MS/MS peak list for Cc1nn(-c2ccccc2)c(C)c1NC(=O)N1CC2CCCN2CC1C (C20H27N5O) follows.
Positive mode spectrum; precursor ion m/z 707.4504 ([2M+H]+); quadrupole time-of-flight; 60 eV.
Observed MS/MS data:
214.098 ... 100 <C12H12N3O+>
141.140 ... 62 <C8H17N2+>
133.065 ... 38
